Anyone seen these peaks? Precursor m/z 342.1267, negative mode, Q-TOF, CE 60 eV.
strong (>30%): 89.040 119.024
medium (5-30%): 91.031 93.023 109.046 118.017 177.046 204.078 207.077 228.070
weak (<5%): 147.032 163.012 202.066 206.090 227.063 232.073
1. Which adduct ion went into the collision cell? [M-H]-
2. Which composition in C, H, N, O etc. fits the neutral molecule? C18H18FN3O3
3. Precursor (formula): C18H17FN3O3-
4. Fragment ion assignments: 227.063 C13H8FN2O-, 204.078 C10H10N3O2-, 119.024 C6H3N2O-, 118.017 C6H2N2O-, 109.046 C7H6F-, 91.031 C5H3N2-, 89.040 C7H5-
5. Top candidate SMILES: Cc1ccc(C(=O)Nc2ccc(C(=O)N3CCOCC3)cn2)cc1F
